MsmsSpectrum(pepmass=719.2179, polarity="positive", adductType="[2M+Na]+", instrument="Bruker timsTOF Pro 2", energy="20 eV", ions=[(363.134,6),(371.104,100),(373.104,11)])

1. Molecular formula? C17H20N2O4S
